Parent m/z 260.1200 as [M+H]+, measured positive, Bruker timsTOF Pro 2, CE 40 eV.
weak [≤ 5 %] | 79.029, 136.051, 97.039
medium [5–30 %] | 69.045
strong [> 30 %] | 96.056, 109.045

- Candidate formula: C14H14FN3O
- Any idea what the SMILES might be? CC(Cc1cccc(F)c1)C(=O)Nc1cnccn1
